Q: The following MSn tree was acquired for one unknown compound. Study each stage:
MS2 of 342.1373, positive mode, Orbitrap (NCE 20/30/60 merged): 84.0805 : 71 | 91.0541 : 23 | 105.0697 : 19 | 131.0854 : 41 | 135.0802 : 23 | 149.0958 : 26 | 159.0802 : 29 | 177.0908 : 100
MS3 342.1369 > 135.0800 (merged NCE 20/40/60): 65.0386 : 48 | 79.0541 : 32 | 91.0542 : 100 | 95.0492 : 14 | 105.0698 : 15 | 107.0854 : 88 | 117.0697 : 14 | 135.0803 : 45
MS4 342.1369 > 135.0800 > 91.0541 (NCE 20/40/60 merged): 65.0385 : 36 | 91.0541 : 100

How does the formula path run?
C16H24NO5S+ -(C7H13NO4S)-> C9H11O+ -(C2H4O)-> C7H7+
Which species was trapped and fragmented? [M+H]+. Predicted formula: C16H23NO5S. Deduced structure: O=S(=O)(c1c(C)cc(C)c(CC(=O)O)c1C)N(C)C1CCOC1. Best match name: 2-{2,4,6-trimethyl-3-[methyl(oxolan-3-yl)sulfamoyl]phenyl}acetic acid.
